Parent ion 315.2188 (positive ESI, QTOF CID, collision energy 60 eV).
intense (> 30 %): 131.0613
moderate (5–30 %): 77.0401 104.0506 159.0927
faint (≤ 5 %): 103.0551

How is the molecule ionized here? [M+H]+
Top-ranked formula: C18H26N4O
Compound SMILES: CCn1nc(CN2CCC(CC(=O)NC)CC2)c2ccccc21
